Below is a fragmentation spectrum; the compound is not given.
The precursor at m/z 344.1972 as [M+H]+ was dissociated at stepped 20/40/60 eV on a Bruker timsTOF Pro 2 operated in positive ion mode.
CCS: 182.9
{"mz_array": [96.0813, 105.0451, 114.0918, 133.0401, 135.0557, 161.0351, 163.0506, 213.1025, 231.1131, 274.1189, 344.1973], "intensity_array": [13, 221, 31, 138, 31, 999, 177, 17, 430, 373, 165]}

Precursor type [M+H]+; M(neutral) = 344.1972 - 1.0073 = 343.1899 Da.
Got 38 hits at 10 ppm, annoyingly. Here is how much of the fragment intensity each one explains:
C19H25N3O3 +1.0 ppm, 100%
C9H23F2N9O3 +2.1 ppm, 36%
C14H26ClN7O +3.5 ppm, 45%
C13H26N7O2P +4.0 ppm, 40%
C12H22FN9O2 +5.5 ppm, 44%
Highest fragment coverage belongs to C19H25N3O3, which deviates by +1.0 ppm and has RDBE 9.
Candidate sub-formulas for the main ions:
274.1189 C14H16N3O3+, loss of C5H10
231.1131 C13H15N2O2+, loss of C6H11NO
163.0506 C8H7N2O2+, loss of C11H19NO
161.0351 C8H5N2O2+, loss of C11H21NO
133.0401 C7H5N2O+, loss of C12H21NO2
114.0918 C6H12NO+, loss of C13H14N2O2
105.0451 C6H5N2+, loss of C13H21NO3
Substructures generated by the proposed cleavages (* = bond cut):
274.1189 *n1c(=O)[nH]c2cccc(C(=O)N3CCC4(COC4)C3)c21
231.1131 *C(=O)c1cccc2[nH]c(=O)n(CC(C)(C)C)c12
163.0506 *C(=O)c1cccc2[nH]c(=O)n(*)c12
161.0351 *C(=O)c1cccc2[nH]c(=O)n(*)c12
What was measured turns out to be CC(C)(C)Cn1c(=O)[nH]c2cccc(C(=O)N3CCC4(COC4)C3)c21, i.e. C19H25N3O3.
